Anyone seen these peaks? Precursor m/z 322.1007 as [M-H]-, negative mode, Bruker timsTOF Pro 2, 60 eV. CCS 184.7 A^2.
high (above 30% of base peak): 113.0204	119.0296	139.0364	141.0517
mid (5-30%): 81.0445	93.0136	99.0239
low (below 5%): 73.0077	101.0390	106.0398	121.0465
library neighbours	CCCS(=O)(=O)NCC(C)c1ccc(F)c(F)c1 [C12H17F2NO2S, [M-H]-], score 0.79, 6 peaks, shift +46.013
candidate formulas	C15H15F2N3O3 (-0.5 ppm), C9H16F2N7O2P (+2.7 ppm), C10H18FN5O4S (+5.0 ppm), C14H23Cl2NO3 (+7.7 ppm), C11H19F2N5S2 (+9.2 ppm); 56 CHNOPSFCl formulas within 10 ppm
formula	C15H15F2N3O3
fragments	141.0517 C8H7F2-; 139.0364 C8H5F2-; 119.0296 C8H4F-; 113.0204 C6H3F2-; 99.0239 C8H3-
smiles	CC(CNC(=O)c1c(C(=O)O)cnn1C)c1cc(F)cc(F)c1
